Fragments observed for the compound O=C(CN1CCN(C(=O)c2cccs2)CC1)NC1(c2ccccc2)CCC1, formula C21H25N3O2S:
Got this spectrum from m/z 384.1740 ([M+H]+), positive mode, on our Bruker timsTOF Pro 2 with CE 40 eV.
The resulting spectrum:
77.0392,2 91.0550,32 99.0924,7 103.0549,43 110.9905,70 115.0553,2 116.0627,7 129.0705,8 131.0861,100 154.0328,13 180.0484,4 209.0751,39 211.0547,3 254.0969,5
